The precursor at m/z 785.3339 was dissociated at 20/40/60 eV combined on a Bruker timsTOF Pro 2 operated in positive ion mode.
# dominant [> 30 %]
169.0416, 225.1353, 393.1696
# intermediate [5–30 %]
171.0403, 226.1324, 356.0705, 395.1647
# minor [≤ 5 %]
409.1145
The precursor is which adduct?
[2M+H]+
Candidate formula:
C19H25ClN4O3
Label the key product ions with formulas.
225.1353 C10H17N4O2+; 169.0416 C9H10ClO+
In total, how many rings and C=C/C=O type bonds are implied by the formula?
9
Candidate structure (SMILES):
COc1ccc(C(C)NC2CCN(c3cc(=O)n(C)c(=O)n3C)C2)c(Cl)c1
